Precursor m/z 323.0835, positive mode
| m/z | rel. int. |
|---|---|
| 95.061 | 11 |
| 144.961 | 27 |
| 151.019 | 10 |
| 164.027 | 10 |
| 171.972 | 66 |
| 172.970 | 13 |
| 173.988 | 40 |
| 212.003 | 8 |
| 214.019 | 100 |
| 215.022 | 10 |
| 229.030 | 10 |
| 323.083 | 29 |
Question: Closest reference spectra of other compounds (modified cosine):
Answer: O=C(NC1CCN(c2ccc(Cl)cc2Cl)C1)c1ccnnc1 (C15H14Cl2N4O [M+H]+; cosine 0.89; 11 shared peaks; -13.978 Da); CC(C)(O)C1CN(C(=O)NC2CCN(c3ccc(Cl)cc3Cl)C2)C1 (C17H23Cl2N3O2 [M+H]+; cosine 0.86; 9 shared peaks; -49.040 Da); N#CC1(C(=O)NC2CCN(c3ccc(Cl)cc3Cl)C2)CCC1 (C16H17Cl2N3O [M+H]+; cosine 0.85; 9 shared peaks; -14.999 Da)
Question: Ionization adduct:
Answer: [M+H]+
Question: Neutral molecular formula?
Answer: C15H16Cl2N4
Question: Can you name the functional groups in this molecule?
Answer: secondary amine, aniline nitrogen, benzene ring, pyrrolidine, pyrimidine, aryl chloride
Question: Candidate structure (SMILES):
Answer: Clc1ccc(N2CCC(NCc3cncnc3)C2)c(Cl)c1
Question: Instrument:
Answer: Bruker timsTOF Pro 2
Question: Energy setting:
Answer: 20/40/60 eV combined
Question: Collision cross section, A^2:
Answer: 173.0
